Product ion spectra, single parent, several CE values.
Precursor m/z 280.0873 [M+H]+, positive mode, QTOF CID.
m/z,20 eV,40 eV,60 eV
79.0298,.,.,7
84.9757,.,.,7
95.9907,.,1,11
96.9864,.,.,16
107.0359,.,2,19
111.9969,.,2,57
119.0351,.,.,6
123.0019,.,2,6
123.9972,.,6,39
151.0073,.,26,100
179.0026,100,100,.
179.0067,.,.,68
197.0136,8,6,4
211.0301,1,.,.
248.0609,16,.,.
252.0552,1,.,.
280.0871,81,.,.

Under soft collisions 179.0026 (C6H3N4OS+) leads; under hard collisions 151.0073 (C5H3N4S+) leads.
FRAGMENTS	248.0609 C10H10N5OS+; 179.0026 C6H3N4OS+; 151.0073 C5H3N4S+; 96.9864 C3HN2S+; 95.9907 C4H2NS+
FORMULA	C11H13N5O2S
SMILES	COC1CCN(C(=O)c2csc(-c3nnc[nH]3)n2)C1
NAME	3-{4-[(3R)-3-methoxypyrrolidine-1-carbonyl]-1,3-thiazol-2-yl}-4H-1,2,4-triazole
